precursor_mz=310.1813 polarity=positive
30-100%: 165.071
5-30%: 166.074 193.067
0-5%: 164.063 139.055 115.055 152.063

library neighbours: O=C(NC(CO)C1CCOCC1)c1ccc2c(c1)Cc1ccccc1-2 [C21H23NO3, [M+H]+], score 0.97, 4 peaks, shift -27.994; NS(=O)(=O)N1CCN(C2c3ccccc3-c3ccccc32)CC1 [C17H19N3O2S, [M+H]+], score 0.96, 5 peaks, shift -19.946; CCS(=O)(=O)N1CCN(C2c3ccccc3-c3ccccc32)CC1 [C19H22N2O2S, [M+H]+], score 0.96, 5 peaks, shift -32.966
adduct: [M+H]+
neutral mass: 309.1729
candidate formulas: C15H26F3NS (+0.7 ppm), C20H23NO2 (+3.7 ppm), C10H21F2N7O2 (+5.0 ppm), C12H27N3O4S (+5.8 ppm), C10H27N7S2 (-9.4 ppm); 19 CHNOPSFCl formulas within 10 ppm
formula: C20H23NO2
fragments: 193.067 C14H9O+, 165.071 C13H9+, 164.063 C13H8+
smiles: CCC(O)CCCNC(=O)c1ccc2c(c1)Cc1ccccc1-2
instrument: Bruker timsTOF Pro 2
collision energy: 60 eV
ccs: 179.8
